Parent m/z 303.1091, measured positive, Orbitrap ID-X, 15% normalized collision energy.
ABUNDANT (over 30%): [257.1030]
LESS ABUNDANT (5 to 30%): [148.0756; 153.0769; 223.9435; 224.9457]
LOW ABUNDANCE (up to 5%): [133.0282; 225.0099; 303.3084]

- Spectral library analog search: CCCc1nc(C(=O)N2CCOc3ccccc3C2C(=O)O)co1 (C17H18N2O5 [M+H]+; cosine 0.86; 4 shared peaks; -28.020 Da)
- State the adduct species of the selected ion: [M+H]+
- Based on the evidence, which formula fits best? C14H14N4O4
- For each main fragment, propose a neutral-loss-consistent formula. 257.1030 C13H13N4O2+, 153.0769 C6H9N4O+, 148.0756 C9H10NO+, 133.0282 C8H5O2+
- Deduced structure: O=C(O)C1c2ccccc2OCCN1C(=O)Cn1nccn1
